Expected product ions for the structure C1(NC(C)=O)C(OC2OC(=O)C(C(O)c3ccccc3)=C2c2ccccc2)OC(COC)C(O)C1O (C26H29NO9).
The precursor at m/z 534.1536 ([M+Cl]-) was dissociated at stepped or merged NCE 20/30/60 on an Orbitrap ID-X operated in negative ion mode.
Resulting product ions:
{263.070, 1.00}
{235.075, 0.03}
{234.097, 0.03} "C9H16NO6-"
{207.081, 0.08} "C15H11O-"
{206.073, 0.02}
{191.086, 0.08} "C15H11-"
{179.086, 0.10} "C14H11-"
{160.061, 0.05} "C6H10NO4-"
{101.039, 0.04} "C8H5-"
{100.040, 0.27} "C4H6NO2-"
{59.013, 0.02} "C2H3O2-"
